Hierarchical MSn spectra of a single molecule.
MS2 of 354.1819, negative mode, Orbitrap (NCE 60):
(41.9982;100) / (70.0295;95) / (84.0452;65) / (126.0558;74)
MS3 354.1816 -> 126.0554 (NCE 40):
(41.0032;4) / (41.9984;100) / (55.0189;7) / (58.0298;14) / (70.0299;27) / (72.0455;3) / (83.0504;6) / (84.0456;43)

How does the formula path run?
C20H24N3O3- -(C14H16N2O)-> C6H8NO2-
Ion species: [M-H]-. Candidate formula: C20H25N3O3. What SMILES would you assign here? CC1(C(=O)NC2CC(=O)N(C3CC3c3ccccc3)C2)CCC(=O)NC1.
